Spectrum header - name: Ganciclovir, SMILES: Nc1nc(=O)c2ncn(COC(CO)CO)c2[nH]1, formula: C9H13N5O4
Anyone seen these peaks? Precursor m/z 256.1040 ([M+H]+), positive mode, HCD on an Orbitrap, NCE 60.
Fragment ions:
strong (>30%): 135.030 [C5H3N4O+] 152.057 [C5H6N5O+] 153.041
medium (5-30%): 45.033 [C2H5O+] 57.033 [C3H5O+] 110.035 128.045
weak (<5%): 43.029 55.029 82.040 107.035 [C4H3N4+] 109.051 [C4H5N4+] 134.046 [C5H4N5+] 154.025
